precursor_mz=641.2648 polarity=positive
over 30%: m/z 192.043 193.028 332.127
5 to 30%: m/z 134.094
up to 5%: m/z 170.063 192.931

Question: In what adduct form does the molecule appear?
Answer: [2M+Na]+
Question: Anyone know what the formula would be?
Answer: C16H20FNO4
Question: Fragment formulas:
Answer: 332.127 C16H20FNNaO4+; 192.043 C8H8FNNaO2+; 134.094 C7H13NNa+
Question: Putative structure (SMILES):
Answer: COc1cccc(C(=O)NC2(C(=O)O)CCC(C)CC2)c1F
Question: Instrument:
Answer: Bruker timsTOF Pro 2
Question: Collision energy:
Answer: 60 eV
Question: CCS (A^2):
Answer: 256.1
